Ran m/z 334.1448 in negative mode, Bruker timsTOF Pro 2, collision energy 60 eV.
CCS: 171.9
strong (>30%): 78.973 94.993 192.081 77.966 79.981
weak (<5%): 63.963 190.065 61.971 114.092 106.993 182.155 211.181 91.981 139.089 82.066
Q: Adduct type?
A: [M-H]-
Q: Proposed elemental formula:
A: C13H25N3O5S
Q: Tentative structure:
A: C(=O)(N1CCCC(CNS(N)(=O)=O)C1)C(CC)(CC)C(=O)O
